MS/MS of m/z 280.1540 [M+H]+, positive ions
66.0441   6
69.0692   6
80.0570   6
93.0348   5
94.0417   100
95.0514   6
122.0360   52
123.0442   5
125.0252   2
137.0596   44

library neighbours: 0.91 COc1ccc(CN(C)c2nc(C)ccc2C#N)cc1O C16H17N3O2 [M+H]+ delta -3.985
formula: C15H21NO4
smiles: c1(CNC(=O)COC2CCCC2)ccc(O)c(OC)c1
name: 2-(cyclopentyloxy)-N-[(4-hydroxy-3-methoxyphenyl)methyl]acetamide
instrument: Bruker timsTOF Pro 2
collision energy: 60 eV
ccs: 253.6
